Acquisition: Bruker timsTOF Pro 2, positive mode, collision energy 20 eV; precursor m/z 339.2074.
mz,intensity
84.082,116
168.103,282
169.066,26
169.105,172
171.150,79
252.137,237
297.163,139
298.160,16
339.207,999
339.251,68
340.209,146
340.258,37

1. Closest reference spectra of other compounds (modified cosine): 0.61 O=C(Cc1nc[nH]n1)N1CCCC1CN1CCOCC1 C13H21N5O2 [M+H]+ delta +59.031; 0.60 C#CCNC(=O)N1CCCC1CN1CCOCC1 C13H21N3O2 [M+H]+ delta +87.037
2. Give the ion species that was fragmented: [M+H]+
3. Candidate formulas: C21H26N2O2 (+2.1 ppm), C18H30ClF3 (+3.9 ppm), C13H31ClN6S (-5.4 ppm), C18H30N2O2S (-7.9 ppm), C11H30N8S2 (-9.9 ppm); 31 CHNOPSFCl formulas within 10 ppm
4. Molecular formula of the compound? C21H26N2O2
5. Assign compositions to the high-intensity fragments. 297.163 C18H21N2O2+; 252.137 C17H18NO+; 168.103 C9H14NO2+
6. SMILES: C(C(=O)N1CC(C)C(N2CCOCC2)C1)c1cccc2ccccc12
